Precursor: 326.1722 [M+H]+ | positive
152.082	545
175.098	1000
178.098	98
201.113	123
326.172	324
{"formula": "C16H19N7O", "name": "4-methoxy-2-(4-{2-methylpyrazolo[1,5-a]pyrazin-4-yl}piperazin-1-yl)pyrimidine", "smiles": "c1cnc(N2CCN(c3nccc(OC)n3)CC2)c2cc(C)nn12", "instrument": "Orbitrap ID-X", "collision_energy": "30% (normalized)"}
